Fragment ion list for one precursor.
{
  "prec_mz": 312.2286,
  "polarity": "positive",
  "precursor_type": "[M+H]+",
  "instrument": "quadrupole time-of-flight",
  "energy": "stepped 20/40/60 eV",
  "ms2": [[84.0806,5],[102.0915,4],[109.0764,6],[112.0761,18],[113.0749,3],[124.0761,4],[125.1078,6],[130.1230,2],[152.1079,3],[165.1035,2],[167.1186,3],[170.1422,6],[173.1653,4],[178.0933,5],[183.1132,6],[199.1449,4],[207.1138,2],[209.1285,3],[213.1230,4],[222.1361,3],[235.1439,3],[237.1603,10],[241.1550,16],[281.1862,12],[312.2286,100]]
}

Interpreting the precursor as [M+H]+ gives M = 312.2286 - 1.0073, i.e. 311.2213 Da.
A 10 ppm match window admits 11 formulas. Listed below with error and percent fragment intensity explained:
C9H29N9OS -0.8 ppm, 52%
C16H29N3O3 +1.4 ppm, 90%
C10H30N7O2P +4.7 ppm, 52%
C9H26FN9O2 +6.3 ppm, 58%
Given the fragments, C16H29N3O3 is the most plausible formula (+1.4 ppm; RDBE 4).
Explained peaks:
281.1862 C15H25N2O3+, loss of methylamine (CH5N)
241.1550 C12H21N2O3+, loss of C4H9N
237.1603 C13H21N2O2+, loss of C3H9NO
125.1078 C7H13N2+, loss of C9H17NO3
112.0761 C6H10NO+, loss of C10H20N2O2
The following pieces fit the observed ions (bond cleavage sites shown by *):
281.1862 *C(=O)C1(C(=O)N2CCN(CCOC)C(CC)C2)CCC1
125.1078 *CN1CCN(*)CC1CC
112.0761 *C1(C(=O)NC)CCC1
Top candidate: 1-[3-ethyl-4-(2-methoxyethyl)piperazine-1-carbonyl]-N-methylcyclobutane-1-carboxamide, C16H29N3O3, SMILES CCC1CN(C(=O)C2(C(=O)NC)CCC2)CCN1CCOC
